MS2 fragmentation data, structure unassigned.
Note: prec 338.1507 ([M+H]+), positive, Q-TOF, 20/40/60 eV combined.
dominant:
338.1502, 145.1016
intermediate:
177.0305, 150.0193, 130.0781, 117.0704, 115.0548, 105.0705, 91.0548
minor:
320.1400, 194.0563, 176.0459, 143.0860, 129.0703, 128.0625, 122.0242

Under [M+H]+, neutral M equals 338.1507 - 1.0073 = 337.1434 Da.
Candidates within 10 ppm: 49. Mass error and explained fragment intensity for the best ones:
C16H20FN3O4 -1.1 ppm, 99%
C19H19N3O3 +2.3 ppm, 100%
C16H23N3O3S -7.7 ppm, 99%
Highest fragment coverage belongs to C19H19N3O3, which deviates by +2.3 ppm and has RDBE 12.
Observed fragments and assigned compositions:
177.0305 C8H5N2O3+, loss of C11H15N
145.1016 C11H13+, loss of C8H7N3O3
130.0781 C10H10+, loss of C9H10N3O3
117.0704 C9H9+, loss of C10H11N3O3
91.0548 C7H7+, loss of C12H13N3O3; benzyl/tropylium
Product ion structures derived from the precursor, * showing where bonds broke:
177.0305 *C(=O)c1c(C)oc2nc[nH]c(=O)c12
145.1016 *CC1CCCc2ccccc21
130.0781 *C1CCCc2ccccc21
117.0704 *CCCc1ccccc1*
Final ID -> Cc1oc2nc[nH]c(=O)c2c1C(=O)NCC1CCCc2ccccc21 | C19H19N3O3
